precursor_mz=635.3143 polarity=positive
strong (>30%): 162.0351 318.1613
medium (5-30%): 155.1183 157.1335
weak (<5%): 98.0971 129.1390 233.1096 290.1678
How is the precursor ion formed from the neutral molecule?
[2M+H]+
Mass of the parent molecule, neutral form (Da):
317.1540
What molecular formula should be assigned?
C17H20FN3O2
Write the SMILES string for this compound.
c1c(C(=O)N2CCCN(CCC)C(=O)C2)[nH]c2cccc(F)c12
MS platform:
Bruker timsTOF Pro 2
CE:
stepped 20/40/60 eV
Collision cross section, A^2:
234.9
